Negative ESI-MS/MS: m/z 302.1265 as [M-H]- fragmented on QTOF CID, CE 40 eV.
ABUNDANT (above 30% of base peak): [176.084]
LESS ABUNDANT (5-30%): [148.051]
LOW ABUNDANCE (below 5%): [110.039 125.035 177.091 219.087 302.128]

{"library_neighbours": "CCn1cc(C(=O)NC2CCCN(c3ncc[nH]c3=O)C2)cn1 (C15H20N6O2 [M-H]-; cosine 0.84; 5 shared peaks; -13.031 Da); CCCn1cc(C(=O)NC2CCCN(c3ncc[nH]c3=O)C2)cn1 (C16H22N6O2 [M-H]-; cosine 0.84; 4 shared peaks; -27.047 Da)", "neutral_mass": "303.1331", "candidate_formulas": "C14H17N5O3 (+2.1 ppm), C8H19F2N5O5 (-5.4 ppm), C11H23F2NO4S (+7.2 ppm); 29 CHNOPSFCl formulas within 10 ppm", "formula": "C14H17N5O3", "fragments": "176.084 C9H10N3O-, 148.051 C7H6N3O-, 125.035 C5H5N2O2-", "groups": "amide, piperidine", "smiles": "Cc1cc(C(=O)NC2CCCN(c3ncc[nH]c3=O)C2)on1", "name": "3-methyl-N-[1-(3-oxo-3,4-dihydropyrazin-2-yl)piperidin-3-yl]-1,2-oxazole-5-carboxamide"}
